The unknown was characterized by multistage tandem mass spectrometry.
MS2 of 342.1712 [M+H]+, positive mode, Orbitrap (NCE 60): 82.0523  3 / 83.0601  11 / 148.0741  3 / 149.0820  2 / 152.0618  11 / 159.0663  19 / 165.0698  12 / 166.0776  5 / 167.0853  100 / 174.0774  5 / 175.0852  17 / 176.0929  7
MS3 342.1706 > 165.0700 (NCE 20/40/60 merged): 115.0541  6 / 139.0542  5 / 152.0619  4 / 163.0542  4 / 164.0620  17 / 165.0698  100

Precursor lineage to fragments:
C21H20N5+ -(C8H11N5)-> C13H9+
Elemental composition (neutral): C21H19N5
What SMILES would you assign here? Cc1nccn1-c1cc(NC(c2ccccc2)c2ccccc2)ncn1
